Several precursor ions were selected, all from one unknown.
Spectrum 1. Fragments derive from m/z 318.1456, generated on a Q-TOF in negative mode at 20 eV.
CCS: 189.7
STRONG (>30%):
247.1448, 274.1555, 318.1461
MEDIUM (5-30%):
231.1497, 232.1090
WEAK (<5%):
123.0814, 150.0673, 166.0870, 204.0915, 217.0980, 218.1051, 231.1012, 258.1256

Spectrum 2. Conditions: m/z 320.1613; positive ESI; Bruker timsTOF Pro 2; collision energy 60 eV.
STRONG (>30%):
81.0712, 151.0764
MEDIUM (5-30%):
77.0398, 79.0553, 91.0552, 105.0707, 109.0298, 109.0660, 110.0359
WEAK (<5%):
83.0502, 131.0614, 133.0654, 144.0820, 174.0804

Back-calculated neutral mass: 319.1529 from 318.1456 as [M-H]-; 319.1540 from 320.1613 as [M+H]+.
Question: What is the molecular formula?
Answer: C16H21N3O4
Question: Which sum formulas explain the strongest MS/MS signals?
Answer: from the [M+H]+ precursor, 151.0764 C9H11O2+; 109.0660 C7H9O+; 109.0298 C6H5O2+; 81.0712 C6H9+; 79.0553 C6H7+
Question: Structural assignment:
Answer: Cc1oc(C(C)C)cc1C(=O)Nc1cnn(C(C)(C)C(=O)O)c1
Question: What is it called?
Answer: 2-methyl-2-{4-[2-methyl-5-(propan-2-yl)furan-3-amido]-1H-pyrazol-1-yl}propanoic acid
